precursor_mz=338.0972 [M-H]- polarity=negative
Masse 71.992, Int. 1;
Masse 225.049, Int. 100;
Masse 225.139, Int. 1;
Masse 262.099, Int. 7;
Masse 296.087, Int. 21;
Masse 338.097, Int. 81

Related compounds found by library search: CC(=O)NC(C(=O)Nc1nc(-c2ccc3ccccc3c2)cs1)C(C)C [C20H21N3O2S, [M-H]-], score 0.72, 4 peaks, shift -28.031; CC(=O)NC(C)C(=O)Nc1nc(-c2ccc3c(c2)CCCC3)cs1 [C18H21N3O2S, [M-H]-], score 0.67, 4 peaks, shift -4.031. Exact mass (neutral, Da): 339.1041. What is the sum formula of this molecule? C18H17N3O2S. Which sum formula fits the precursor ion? C18H16N3O2S-. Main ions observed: 296.087 C16H14N3OS-, 225.049 C13H9N2S-. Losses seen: C2H2O (ketene) to 296.087. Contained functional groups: amide, benzene ring, thiazole. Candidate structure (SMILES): CC(=O)NC(C)C(=O)Nc1nc(-c2cccc3ccccc23)cs1. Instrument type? Bruker timsTOF Pro 2. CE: 20 eV. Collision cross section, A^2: 187.7.
